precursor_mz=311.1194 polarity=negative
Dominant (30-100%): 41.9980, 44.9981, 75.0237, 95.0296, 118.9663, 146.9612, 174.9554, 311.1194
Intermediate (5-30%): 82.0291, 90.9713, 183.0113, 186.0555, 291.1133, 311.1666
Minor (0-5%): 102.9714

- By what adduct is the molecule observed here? [M-H]-
- From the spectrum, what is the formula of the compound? C18H17FN2O2
- Which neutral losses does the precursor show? FH (hydrogen fluoride) to 291.1133
- Connectivity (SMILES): O=C(NCC1CC(=O)N(c2ccccc2)C1)c1ccccc1F
- Instrument: Orbitrap ID-X, MSn scans merged into one pseudo-MS2
- Energy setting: NCE 20/30/40/60 merged
